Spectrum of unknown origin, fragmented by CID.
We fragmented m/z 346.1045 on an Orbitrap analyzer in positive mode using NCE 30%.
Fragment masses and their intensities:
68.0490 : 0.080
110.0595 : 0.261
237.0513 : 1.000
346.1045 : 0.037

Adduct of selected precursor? [M+H]+. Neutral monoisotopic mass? 345.0970. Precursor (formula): C17H20N3OS2+. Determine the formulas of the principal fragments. 237.0513 C11H13N2S2+; 110.0595 C6H8NO+; 68.0490 C4H6N+. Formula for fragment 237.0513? C11H13N2S2+. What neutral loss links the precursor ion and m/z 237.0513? C6H7NO. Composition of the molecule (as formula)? C17H19N3OS2. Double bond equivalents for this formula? 10. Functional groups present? thioether; thiophene; pyrimidine. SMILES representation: Cc1noc(C)c1CSc1ncnc2sc3c(c12)CCCCC3.
